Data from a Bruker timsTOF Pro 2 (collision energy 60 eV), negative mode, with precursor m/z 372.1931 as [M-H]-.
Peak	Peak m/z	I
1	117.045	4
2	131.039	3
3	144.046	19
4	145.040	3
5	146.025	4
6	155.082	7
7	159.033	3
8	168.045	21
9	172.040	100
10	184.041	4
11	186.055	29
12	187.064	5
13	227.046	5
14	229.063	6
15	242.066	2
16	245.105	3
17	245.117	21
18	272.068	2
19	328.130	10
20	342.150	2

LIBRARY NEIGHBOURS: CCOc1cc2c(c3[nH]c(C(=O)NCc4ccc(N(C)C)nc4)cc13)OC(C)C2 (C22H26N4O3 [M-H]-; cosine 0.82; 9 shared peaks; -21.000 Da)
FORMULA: C20H27N3O4
FRAGMENTS: 328.130 C17H18N3O4-; 186.055 C11H8NO2-; 172.040 C10H6NO2-; 168.045 C11H6NO-; 144.046 C9H6NO-
GROUPS: amide, benzene ring, indole
SMILES: CCOc1cc2c(c3[nH]c(C(=O)NCC(=O)NC(C)(C)C)cc13)OC(C)C2
